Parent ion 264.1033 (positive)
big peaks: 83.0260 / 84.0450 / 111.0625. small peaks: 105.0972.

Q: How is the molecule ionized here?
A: [M+H-H2O]+
Q: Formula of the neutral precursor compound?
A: C14H16FNO4
Q: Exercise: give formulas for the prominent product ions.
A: 84.0450 C4H6NO+
Q: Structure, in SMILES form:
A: c1(C)ccc(F)c(OCC(=O)NC2CC(C(=O)O)C2)c1
Q: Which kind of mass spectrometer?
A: Bruker timsTOF Pro 2
Q: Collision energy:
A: 60 eV
Q: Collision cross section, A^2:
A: 164.8
